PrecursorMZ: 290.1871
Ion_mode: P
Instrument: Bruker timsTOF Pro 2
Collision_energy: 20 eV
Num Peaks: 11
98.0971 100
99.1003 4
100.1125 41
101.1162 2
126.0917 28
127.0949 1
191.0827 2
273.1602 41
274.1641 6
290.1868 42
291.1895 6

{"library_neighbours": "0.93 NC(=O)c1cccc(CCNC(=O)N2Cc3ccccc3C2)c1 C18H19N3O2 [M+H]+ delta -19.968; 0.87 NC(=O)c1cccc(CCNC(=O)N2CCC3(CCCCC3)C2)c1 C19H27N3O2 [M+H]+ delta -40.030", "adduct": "[M+H]+", "candidate_formulas": "C16H23N3O2 (+2.8 ppm), C14H28NO3P (-3.0 ppm), C13H27N3O2S (-8.9 ppm); 10 CHNOPSFCl formulas within 10 ppm", "formula": "C16H23N3O2", "fragments": "273.1602 C16H21N2O2+; 126.0917 C7H12NO+; 100.1125 C6H14N+; 98.0971 C6H12N+", "smiles": "CC1CCN(C(=O)NCCc2cccc(C(N)=O)c2)CC1"}
